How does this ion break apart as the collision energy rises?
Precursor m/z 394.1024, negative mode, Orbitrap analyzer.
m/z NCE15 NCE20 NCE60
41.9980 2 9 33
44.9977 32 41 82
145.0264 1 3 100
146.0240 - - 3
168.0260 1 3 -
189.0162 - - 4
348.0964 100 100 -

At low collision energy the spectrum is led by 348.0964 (C17H13F3N3O2-); at high energy, 145.0264 (C7H4F3-) takes over.
ADDUCT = [M+HCOO]-
FRAGMENTS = 348.0964 C17H13F3N3O2-; 145.0264 C7H4F3-; 41.9980 CNO-
FORMULA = C17H14F3N3O2
SMILES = Cn1nccc1-c1ccc(CNC(=O)c2ccccc2C(F)(F)F)o1
